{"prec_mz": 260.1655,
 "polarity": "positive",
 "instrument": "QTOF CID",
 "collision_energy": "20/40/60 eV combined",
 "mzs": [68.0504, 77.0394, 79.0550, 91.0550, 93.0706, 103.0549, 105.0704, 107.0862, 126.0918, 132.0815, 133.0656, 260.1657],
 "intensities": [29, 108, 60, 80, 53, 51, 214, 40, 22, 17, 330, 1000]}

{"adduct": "[M+H]+", "formula": "C16H21NO2", "groups": "amide, alcohol, benzene ring, piperidine, pyrrolidine", "smiles": "c1cc(C(=O)N2C3CCC2CC(O)C3)cc(C)c1C"}
